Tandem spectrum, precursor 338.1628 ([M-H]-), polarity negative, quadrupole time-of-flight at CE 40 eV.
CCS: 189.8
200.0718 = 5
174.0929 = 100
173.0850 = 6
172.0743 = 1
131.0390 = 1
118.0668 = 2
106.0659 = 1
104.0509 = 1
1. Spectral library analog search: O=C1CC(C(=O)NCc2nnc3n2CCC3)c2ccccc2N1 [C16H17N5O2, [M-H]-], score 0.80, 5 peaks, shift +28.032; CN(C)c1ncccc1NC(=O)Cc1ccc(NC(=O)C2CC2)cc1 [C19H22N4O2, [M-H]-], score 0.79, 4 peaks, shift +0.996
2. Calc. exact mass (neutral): 339.1695
3. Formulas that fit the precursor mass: C9H23FN9O2P (+1.3 ppm), C18H21N5O2 (+1.6 ppm), C14H26FNO7 (+2.2 ppm), C18H29NOS2 (+3.0 ppm), C10H25N7O4S (+3.5 ppm); 33 CHNOPSFCl formulas within 10 ppm
4. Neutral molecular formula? C18H21N5O2
5. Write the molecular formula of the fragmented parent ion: C18H20N5O2-
6. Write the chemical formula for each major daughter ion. 200.0718 C12H10NO2-, 174.0929 C11H12NO-
7. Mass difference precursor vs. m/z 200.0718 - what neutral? C6H10N4
8. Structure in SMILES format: CN(C)c1ncncc1NC(=O)Cc1ccc(NC(=O)C2CC2)cc1
